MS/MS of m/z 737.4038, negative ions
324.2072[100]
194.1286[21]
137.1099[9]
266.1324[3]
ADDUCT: [2M-H]-
NEUTRAL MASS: 369.2052
FORMULA: C21H27N3O3
FRAGMENTS: 324.2072 C20H26N3O-; 266.1324 C16H16N3O-; 194.1286 C10H16N3O-; 137.1099 C8H13N2-
SMILES: Cc1cc(C(=O)N2CCC(C(=O)O)(c3ccccc3)CC2)nn1C(C)(C)C
INSTRUMENT: Bruker timsTOF Pro 2
COLLISION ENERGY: 60 eV
CCS: 283.2
